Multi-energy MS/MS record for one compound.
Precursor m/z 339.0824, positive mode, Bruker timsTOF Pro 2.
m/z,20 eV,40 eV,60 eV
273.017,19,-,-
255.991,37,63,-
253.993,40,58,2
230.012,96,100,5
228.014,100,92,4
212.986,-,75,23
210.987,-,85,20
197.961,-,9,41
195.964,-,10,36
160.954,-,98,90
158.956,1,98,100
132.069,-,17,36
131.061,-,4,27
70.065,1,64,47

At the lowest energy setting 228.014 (C8H11BrN3+) is the base peak; at the highest, 158.956 (C4H4BrN2+) is.
- What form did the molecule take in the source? [M+H]+
- Which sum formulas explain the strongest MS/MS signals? 253.993 C9H9BrN3O+, 228.014 C8H11BrN3+, 210.987 C8H8BrN2+, 195.964 C7H5BrN2+, 158.956 C4H4BrN2+, 132.069 C8H8N2+, 131.061 C8H7N2+, 70.065 C4H8N+
- What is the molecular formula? C14H19BrN4O
- Predicted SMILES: CC(NC(=O)N1CCCC1c1ncc(Br)cn1)C1CC1
- Name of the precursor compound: 2-(5-bromopyrimidin-2-yl)-N-[(1S)-1-cyclopropylethyl]pyrrolidine-1-carboxamide
